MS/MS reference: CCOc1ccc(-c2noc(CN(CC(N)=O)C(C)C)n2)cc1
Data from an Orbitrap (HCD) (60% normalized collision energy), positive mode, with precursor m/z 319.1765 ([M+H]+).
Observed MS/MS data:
| m/z | rel. int. | ion |
|---|---|---|
| 41.038 | 34 | C3H5+ |
| 42.034 | 276 | C2H4N+ |
| 43.054 | 41 | C3H7+ |
| 59.060 | 509 | C2H7N2+ |
| 70.028 | 129 | C3H4NO+ |
| 72.080 | 347 | C4H10N+ |
| 87.055 | 999 | C3H7N2O+ |
| 129.102 | 199 | C6H13N2O+ |
| 147.055 | 134 | C8H7N2O+ |
| 163.086 | 20 | C9H11N2O+ |
| 175.087 | 88 | C10H11N2O+ |
